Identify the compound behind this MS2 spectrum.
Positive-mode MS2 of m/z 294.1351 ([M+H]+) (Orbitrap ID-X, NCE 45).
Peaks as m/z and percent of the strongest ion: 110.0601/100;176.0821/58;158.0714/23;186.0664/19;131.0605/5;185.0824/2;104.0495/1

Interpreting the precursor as [M+H]+ gives M = 294.1351 - 1.0073, i.e. 293.1278 Da.
My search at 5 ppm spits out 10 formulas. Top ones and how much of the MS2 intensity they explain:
C16H15N5O +0.6 ppm, 100%
C8H19N7O3S +2.8 ppm, 69%
C13H16FN5O2 -3.3 ppm, 100%
Tie-break: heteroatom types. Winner C16H15N5O (+0.6 ppm, RDBE 12); runner-up C13H16FN5O2 needs more element kinds.
Assign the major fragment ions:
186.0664 C10H8N3O+, loss of C6H8N2
158.0714 C9H8N3+, loss of C7H8N2O
Fragment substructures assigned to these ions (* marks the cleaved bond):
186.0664 *C(=O)c1cncc(-c2cnn(C)c2)c1
158.0714 *c1cncc(-c2cnn(C)c2)c1
Result: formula C16H15N5O, SMILES c1c(-c2cncc(C(=O)Nc3ccnc(C)c3)c2)cnn1C
